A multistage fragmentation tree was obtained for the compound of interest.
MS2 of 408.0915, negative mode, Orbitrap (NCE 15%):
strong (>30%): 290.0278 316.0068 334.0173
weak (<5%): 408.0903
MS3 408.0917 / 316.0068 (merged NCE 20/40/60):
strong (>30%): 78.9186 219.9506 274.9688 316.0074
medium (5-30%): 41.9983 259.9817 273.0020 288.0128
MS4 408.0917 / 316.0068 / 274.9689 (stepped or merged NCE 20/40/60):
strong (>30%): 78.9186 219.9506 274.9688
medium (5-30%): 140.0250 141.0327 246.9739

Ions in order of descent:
C18H23BrN3O3-, minus C4H12O2 gives C14H11BrN3O-, minus C3H5 gives C11H6BrN3O-
Ionized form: [M-H]-
What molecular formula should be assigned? C18H24BrN3O3
Canonical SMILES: CC(C)(C)OC(=O)N1C2CCC(C2)C1C(=O)Nc1ccc(Br)cc1N
